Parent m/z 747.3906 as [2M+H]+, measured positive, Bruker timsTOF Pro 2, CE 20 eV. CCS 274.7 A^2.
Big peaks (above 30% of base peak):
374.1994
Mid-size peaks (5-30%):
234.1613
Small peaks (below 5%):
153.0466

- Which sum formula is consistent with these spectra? C19H24FN5O2
- Proposed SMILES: Cn1cc(C2C(CNC(=O)c3ncccc3F)CC(=O)N2C(C)(C)C)cn1
